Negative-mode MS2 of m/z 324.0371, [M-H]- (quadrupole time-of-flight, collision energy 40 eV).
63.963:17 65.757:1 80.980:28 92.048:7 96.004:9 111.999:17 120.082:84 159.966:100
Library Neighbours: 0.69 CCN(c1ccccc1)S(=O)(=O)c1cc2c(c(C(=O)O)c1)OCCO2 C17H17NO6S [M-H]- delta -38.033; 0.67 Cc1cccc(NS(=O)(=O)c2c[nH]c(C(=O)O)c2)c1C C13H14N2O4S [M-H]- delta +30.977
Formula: C14H15NO4S2
Fragments: 159.966 C5H4O2S2-, 120.082 C8H10N-, 80.980 C4HS-
Smiles: CCN(c1ccccc1)S(=O)(=O)c1cc(C)c(C(=O)O)s1
